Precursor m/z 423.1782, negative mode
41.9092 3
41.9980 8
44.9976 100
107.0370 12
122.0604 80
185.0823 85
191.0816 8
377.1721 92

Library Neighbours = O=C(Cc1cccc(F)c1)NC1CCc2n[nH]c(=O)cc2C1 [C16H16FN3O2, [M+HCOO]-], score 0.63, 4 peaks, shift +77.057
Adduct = [M+HCOO]-
Candidate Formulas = C20H22N6O2 (-1.1 ppm), C10H28FN6O6P (+2.1 ppm), C15H25F3N6S (-3.6 ppm), C22H31ClOS (+4.2 ppm), C19H26F4O3 (-4.8 ppm); 45 CHNOPSFCl formulas within 5 ppm
Formula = C20H22N6O2
Groups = methoxy, urea, benzene ring, pyrazole
Smiles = COc1ccccc1NC(=O)NCCn1nc(-c2cnccn2)cc1C1CC1
Instrument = Orbitrap ID-X
Collision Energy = NCE 20%
